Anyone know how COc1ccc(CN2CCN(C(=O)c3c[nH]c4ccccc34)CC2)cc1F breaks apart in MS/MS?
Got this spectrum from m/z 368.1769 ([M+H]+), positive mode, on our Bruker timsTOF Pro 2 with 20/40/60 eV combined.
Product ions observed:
77.0397|4
105.0341|4
113.0717|4 "C5H9N2O+"
116.0501|11
139.0561|100 "C8H8FO+"
144.0452|65
225.1407|45 "C12H18FN2O+"
368.1776|4 "C21H23FN3O2+"
Collision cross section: 193.5
